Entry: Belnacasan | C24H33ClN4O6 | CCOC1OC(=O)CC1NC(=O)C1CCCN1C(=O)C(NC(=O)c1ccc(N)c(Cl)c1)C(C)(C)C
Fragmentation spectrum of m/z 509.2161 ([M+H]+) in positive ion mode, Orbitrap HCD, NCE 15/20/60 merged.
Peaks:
243.1343[100] (C11H19N2O4+) / 154.0056[78] (C7H5ClNO+) / 70.0649[64] (C4H8N+) / 267.0900[26] (C13H16ClN2O2+) /
239.0949[9] (C12H16ClN2O+) / 128.0706[8] (C6H10NO2+) / 174.0762[4] (C7H12NO4+) / 128.0342[3] (C5H6NO3+) /
146.0813[3] (C6H12NO3+) / 100.0392[2] (C4H6NO2+) / 156.0657[2] (C7H10NO3+)
